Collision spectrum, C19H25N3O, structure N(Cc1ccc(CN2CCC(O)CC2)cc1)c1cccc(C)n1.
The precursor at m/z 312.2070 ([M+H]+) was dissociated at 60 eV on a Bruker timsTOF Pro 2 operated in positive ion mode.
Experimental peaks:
high (above 30% of base peak) at m/z 91.0545 [C7H7+]	92.0497 [C6H6N+]	93.0576 [C6H7N+]	105.0702 [C8H9+]	119.0734 [C8H9N+]	144.0813 [C10H10N+].
mid (5-30%) at m/z 77.0383 [C6H5+]	79.0543 [C6H7+]	96.0804 [C6H10N+]	103.0548 [C8H7+]	104.0616 [C8H8+]	117.0576 [C8H7N+]	117.0698 [C9H9+]	128.0627 [C10H8+]	130.0660 [C9H8N+]	131.0724 [C9H9N+]	132.0803 [C9H10N+]	145.0890 [C10H11N+]	170.0957 [C12H12N+]	186.1283 [C13H16N+].
